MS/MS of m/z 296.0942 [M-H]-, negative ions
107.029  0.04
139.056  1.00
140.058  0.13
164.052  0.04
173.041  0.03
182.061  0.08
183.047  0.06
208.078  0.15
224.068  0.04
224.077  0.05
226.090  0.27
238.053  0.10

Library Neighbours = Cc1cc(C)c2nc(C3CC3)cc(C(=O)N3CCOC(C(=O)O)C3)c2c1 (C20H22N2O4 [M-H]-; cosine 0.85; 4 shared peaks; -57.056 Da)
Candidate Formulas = C14H16FNO5 (+0.8 ppm), C9H20ClN5O2S (-3.9 ppm), C7H14ClF2N9 (-4.7 ppm); 34 CHNOPSFCl formulas within 10 ppm
Formula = C14H16FNO5
Precursor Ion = C14H15FNO5-
Fragments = 238.053 C11H9FNO4-; 226.090 C11H13FNO3-; 208.078 C11H11FNO2-; 173.041 C11H6FO-; 164.052 C9H7FNO-; 139.056 C8H8FO-; 107.029 C7H4F-
Smiles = COCc1cc(C(=O)N2CCOC(C(=O)O)C2)ccc1F
Instrument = Bruker timsTOF Pro 2
Collision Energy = 40 eV
Ccs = 165.2
